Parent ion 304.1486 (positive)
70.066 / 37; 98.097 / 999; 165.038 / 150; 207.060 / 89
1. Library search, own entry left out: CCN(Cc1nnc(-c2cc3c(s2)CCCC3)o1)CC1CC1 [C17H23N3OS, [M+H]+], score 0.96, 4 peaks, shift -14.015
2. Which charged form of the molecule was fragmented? [M+H]+
3. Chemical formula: C16H21N3OS
4. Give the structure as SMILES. C1CC1CN(C)Cc1nnc(-c2cc3c(s2)CCCC3)o1
5. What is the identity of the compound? (cyclopropylmethyl)(methyl){[5-(4,5,6,7-tetrahydro-1-benzothiophen-2-yl)-1,3,4-oxadiazol-2-yl]methyl}amine
6. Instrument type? Bruker timsTOF Pro 2
7. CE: 40 eV
8. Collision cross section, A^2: 182.0
